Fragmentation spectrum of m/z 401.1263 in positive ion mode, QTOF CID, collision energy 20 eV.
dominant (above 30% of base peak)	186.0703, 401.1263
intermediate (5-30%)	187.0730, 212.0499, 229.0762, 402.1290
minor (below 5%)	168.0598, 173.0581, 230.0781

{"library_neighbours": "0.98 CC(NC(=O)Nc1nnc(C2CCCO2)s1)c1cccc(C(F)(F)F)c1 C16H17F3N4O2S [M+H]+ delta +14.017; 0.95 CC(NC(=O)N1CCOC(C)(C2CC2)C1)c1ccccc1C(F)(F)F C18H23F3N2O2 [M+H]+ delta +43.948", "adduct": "[M+H]+", "formula": "C17H19F3N4O2S", "fragments": "173.0581 C9H8F3+", "smiles": "CC(NC(=O)Nc1nnc(C2CCOCC2)s1)c1cccc(C(F)(F)F)c1"}
